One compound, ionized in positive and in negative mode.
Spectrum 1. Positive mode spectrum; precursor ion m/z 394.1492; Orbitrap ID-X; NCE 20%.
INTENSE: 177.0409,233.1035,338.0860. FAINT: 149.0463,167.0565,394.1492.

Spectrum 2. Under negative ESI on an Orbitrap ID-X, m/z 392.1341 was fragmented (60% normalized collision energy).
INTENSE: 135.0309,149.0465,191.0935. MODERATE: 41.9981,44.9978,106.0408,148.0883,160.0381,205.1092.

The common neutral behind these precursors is 393.1419 from 394.1492 as [M+H]+, 393.1414 from 392.1341 as [M-H]-.
Question: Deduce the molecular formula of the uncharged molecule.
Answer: C18H18F3N5O2
Question: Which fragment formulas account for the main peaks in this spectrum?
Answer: from the [M+H]+ precursor, 338.0860 C14H11F3N5O2+; 233.1035 C11H13N4O2+; 177.0409 C7H5N4O2+
Question: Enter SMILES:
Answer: c1nc2c(cnn2C(C)(C)C)c(=O)n1CC(=O)Nc1ccccc1C(F)(F)F
